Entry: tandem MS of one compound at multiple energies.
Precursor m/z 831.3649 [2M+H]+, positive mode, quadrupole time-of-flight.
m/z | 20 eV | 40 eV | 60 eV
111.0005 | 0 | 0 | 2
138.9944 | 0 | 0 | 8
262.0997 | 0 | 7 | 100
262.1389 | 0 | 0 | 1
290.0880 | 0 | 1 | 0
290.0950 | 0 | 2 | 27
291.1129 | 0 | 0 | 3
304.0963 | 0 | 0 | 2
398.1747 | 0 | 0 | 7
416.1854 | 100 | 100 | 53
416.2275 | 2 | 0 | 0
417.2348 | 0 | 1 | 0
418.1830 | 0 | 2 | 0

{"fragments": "290.0950 C16H17ClNO2+; 262.0997 C15H17ClNO+", "formula": "C21H26ClN5O2", "smiles": "CCn1cnnc1CNC(=O)C1CC2CCCCC2N1C(=O)c1cccc(Cl)c1"}
